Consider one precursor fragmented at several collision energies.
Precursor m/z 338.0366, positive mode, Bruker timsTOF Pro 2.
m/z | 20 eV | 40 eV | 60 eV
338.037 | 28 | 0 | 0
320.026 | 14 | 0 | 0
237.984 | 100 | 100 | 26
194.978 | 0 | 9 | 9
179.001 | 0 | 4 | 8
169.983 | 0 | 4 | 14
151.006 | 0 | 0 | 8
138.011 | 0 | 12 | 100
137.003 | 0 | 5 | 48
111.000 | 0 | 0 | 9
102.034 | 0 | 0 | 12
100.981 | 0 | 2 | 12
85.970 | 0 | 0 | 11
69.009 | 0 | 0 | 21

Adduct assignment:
[M+H]+
Determine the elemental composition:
C14H12ClN3O3S
Structure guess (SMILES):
O=C(O)C1(C(=O)Nc2nnc(-c3ccccc3Cl)s2)CCC1
